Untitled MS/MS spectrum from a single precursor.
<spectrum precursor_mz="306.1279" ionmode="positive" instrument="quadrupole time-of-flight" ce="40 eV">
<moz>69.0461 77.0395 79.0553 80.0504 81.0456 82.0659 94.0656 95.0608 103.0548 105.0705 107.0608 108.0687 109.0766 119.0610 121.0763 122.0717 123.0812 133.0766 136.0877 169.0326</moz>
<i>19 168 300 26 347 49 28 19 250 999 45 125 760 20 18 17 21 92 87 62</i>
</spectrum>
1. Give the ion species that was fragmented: [M+H]+
2. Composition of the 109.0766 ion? C6H9N2+
3. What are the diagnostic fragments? 77.0395 = phenyl
4. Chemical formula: C15H19N3O2S
5. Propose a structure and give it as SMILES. CCc1ccc(S(=O)(=O)N2Cc3c[nH]nc3C(C)C2)cc1
